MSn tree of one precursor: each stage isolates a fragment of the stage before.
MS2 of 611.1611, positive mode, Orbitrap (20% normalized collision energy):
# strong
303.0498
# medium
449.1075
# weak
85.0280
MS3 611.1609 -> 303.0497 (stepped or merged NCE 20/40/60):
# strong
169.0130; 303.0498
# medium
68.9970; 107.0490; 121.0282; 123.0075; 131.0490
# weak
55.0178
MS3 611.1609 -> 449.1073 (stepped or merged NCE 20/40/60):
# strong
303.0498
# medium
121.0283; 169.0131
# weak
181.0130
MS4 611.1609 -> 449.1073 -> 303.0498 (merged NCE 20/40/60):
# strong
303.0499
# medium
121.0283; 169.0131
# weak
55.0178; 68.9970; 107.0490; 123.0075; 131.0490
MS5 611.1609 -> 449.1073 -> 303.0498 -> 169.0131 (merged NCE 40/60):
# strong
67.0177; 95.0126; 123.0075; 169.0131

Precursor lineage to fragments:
C27H31O16+ -(C12H20O9)-> C15H11O7+
C27H31O16+ -(C6H10O5)-> C21H21O11+ -(C6H10O4)-> C15H11O7+
Adduct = [M+H]+
Formula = C27H30O16
Np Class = Shikimates and Phenylpropanoids / Flavonoids
Name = Sinocrassoside C1
Smiles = C1(O)C(O)C(C)OC(Oc2cc(O)c3c(=O)c(OC4OC(CO)C(O)C(O)C4O)c(-c4ccc(O)cc4)oc3c2O)C1O
